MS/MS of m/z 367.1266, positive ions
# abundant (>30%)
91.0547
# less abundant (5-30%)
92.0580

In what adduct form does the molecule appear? [M+H]+
Monoisotopic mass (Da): 366.1191
Provide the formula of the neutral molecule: C18H17F3N2O3
Assigned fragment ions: 91.0547 C7H7+
Neutral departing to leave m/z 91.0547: C11H11F3N2O3
What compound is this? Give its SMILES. O=C(c1ccc(OCc2ccccc2)nc1)N1CCC(O)(C(F)(F)F)C1
Instrument: Bruker timsTOF Pro 2
Which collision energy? 40 eV
Collision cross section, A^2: 186.8
